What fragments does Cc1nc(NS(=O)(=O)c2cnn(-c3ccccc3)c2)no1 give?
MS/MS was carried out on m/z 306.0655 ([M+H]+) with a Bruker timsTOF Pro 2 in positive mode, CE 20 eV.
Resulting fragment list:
306.0659 100
240.0888 5
209.0189 2
207.0227 46
200.0936 83
199.0856 2
198.0776 4
192.0350 8
183.0670 8
173.0829 35
172.0872 11
159.0552 3
158.0721 23
145.0759 13
144.0684 13
143.0610 11
131.0610 12
115.0546 2
104.0500 13
